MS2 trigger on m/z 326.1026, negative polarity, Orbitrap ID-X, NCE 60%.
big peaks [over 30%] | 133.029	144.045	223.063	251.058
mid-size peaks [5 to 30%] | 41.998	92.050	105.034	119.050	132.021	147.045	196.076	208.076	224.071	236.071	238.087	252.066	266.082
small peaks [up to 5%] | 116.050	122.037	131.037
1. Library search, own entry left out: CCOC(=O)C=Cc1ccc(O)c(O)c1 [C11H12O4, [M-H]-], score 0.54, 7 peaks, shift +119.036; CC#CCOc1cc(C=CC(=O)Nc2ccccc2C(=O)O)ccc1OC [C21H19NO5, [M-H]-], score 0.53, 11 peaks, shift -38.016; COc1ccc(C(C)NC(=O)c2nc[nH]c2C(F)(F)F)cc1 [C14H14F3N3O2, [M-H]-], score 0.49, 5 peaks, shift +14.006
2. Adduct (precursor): [M-H]-
3. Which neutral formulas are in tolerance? C11H19F6NOS (+2.2 ppm), C18H17NO5 (-2.4 ppm), C8H18ClF4N5O2 (+4.2 ppm), C11H23ClN3O4P (-4.9 ppm); 26 CHNOPSFCl formulas within 5 ppm
4. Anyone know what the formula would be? C18H17NO5
5. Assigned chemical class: Cinnamic acid amides
6. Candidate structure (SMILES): COc1ccc(C=CC(=O)Nc2ccccc2C(=O)O)cc1OC
7. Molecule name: tranilast
